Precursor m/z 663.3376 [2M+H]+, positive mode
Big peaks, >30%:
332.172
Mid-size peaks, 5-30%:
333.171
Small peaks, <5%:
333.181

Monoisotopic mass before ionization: 331.1644. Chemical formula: C16H21N5O3. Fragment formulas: 332.172 C16H22N5O3+. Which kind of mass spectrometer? Bruker timsTOF Pro 2. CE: 20 eV. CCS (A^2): 244.6.
